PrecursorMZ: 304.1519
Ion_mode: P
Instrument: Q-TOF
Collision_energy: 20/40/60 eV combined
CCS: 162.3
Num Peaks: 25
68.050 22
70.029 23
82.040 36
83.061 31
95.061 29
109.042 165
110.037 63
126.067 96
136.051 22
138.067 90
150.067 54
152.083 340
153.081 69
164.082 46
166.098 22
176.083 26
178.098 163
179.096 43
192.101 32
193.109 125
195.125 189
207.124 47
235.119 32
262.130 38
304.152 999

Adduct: [M+H]+
Formula: C13H17N7O2
Smiles: N1(C(=O)Cn2cncn2)CCN(c2nccc(OC)n2)CC1
